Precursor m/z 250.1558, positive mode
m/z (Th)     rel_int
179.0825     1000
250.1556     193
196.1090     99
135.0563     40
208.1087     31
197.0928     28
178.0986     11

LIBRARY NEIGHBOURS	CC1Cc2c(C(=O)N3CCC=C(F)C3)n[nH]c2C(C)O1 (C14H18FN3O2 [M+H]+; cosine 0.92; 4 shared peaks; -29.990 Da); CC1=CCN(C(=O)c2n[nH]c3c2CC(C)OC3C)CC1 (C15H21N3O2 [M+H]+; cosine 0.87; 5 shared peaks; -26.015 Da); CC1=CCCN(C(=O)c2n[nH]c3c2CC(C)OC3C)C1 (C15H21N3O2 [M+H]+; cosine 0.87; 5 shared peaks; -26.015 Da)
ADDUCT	[M+H]+
FORMULA	C13H19N3O2
FRAGMENTS	208.1087 C10H14N3O2+; 196.1090 C9H14N3O2+; 179.0825 C9H11N2O2+; 135.0563 C7H7N2O+
SMILES	CC1Cc2c(C(=O)NCC3CC3)n[nH]c2C(C)O1
INSTRUMENT	Bruker timsTOF Pro 2
COLLISION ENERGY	20 eV
